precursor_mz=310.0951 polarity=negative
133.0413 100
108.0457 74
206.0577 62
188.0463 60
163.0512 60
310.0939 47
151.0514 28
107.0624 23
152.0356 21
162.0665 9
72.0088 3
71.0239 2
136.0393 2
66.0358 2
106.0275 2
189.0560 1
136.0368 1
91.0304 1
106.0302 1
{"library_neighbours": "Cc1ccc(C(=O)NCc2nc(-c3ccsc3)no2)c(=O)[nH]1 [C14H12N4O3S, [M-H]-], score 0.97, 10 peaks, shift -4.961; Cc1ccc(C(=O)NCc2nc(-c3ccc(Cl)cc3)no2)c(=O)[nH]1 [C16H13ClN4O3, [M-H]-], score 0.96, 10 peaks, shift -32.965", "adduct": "[M-H]-", "candidate_formulas": "C15H13N5O3 (+1.7 ppm), C12H17ClF3N3O (+3.7 ppm), C7H17F4N5O2S (-4.9 ppm), C8H18FN7OS2 (+8.2 ppm); 39 CHNOPSFCl formulas within 10 ppm", "formula": "C15H13N5O3", "fragments": "188.0463 C9H6N3O2-; 163.0512 C8H7N2O2-; 151.0514 C7H7N2O2-; 133.0413 C7H5N2O-; 108.0457 C6H6NO-", "groups": "amide; pyridine", "smiles": "c1(CNC(=O)c2ccc(C)[nH]c2=O)nc(-c2cccnc2)no1", "instrument": "Bruker timsTOF Pro 2", "collision_energy": "stepped 20/40/60 eV", "ccs": "179.0"}
